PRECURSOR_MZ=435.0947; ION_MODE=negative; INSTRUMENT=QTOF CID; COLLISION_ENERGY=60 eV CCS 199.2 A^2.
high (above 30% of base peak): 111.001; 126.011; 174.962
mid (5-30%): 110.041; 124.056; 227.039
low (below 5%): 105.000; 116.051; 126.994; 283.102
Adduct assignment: [M-H]-. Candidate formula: C21H22ClFN2O3S. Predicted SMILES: c1cccc(N2CCCC(NC(=O)C3(S(=O)(=O)c4ccc(Cl)cc4)CC3)C2)c1F.
